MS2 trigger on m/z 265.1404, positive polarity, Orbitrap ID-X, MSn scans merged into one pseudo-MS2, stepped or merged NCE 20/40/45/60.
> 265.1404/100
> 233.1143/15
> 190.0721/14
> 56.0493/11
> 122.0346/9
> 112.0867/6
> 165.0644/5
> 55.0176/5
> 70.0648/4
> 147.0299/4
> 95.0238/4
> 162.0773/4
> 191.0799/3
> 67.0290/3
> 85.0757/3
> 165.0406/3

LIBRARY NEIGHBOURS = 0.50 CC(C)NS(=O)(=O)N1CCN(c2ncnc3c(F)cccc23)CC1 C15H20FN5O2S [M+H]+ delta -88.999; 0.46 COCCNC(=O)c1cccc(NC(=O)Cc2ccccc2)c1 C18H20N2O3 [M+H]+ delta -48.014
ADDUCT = [M+H]+
FORMULA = C11H16N6O2
SMILES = COCc1cc(=O)n2[nH]c(N3CCNCC3)nc2n1
